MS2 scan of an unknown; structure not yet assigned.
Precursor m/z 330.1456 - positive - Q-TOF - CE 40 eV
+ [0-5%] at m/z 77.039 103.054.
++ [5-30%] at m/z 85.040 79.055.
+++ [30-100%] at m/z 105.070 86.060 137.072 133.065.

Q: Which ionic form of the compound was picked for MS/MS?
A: [M+H]+
Q: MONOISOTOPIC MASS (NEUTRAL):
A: 329.1376
Q: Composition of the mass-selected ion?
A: C17H20N3O4+
Q: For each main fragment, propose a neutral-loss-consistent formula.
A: 137.072 C7H9N2O+; 105.070 C8H9+; 86.060 C4H8NO+
Q: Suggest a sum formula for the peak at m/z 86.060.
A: C4H8NO+
Q: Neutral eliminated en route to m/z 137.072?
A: C10H11NO3
Q: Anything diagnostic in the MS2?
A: 77.039 = phenyl
Q: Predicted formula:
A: C17H19N3O4
Q: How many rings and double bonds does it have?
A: 10
Q: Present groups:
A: amide, benzene ring, morpholine
Q: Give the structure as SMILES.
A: Cc1nnc(C2COCCN2C(=O)C2Oc3ccccc3C2C)o1
